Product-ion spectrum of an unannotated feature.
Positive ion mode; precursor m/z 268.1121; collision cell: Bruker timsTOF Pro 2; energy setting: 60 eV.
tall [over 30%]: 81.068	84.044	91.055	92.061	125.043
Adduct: [M+H]+
Neutral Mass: 267.1041
Precursor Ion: C12H18N3O2S+
Fragments: 125.043 C7H9S+, 84.044 C4H6NO+
Formula: C12H17N3O2S
Rdbe: 6
Groups: lactam; urea; thiophene
Smiles: CCc1ccc(CNC(=O)NC2CNC(=O)C2)s1
Name: 3-[(5-ethylthiophen-2-yl)methyl]-1-(5-oxopyrrolidin-3-yl)urea
